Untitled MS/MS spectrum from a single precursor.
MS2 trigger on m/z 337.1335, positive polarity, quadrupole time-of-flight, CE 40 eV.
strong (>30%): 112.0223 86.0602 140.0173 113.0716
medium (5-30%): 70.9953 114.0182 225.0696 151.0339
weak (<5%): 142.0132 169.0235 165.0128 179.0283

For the [M+H]+ case the neutral comes to 337.1335 - 1.0073 = 336.1262 Da.
Within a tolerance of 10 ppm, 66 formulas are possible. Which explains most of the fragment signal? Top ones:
C15H20N4O3S +1.8 ppm, 99%
C10H15F3N8O2 -2.3 ppm, 98%
C13H25N2O4PS -3.1 ppm, 99%
C9H21N8O2PS +4.9 ppm, 100%
C12H18F2N4O5 +5.0 ppm, 99%
C15H20N4O3S and C9H21N8O2PS tie on the fragments. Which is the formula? C15H20N4O3S (+1.8 ppm, RDBE 8).
Interpreting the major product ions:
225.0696 C10H13N2O2S+, loss of C5H8N2O
151.0339 C7H7N2S+, loss of C8H14N2O3
140.0173 C6H6NOS+, loss of C9H15N3O2
113.0716 C5H9N2O+, loss of C10H12N2O2S
112.0223 C5H6NS+, loss of C10H15N3O3
86.0602 C4H8NO+, loss of C11H13N3O2S
Assigned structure n1nc(C(C)C)oc1C1COCCN1C(=O)Cc1csc(C)n1; molecular formula C15H20N4O3S.
